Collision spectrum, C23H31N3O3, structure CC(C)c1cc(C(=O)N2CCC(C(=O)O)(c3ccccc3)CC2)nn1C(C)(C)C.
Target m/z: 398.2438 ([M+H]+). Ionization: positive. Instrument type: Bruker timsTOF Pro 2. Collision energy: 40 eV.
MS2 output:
# Short, <5%
128.063 [C10H8+]
# Medium, 5-30%
143.086 [C11H11+] 160.113 [C11H14N+] 206.118 [C12H16NO2+] 296.176 [C18H22N3O+] 342.182 [C19H24N3O3+]
# Tall, >30%
137.072 [C7H9N2O+] 166.098 [C8H12N3O+]
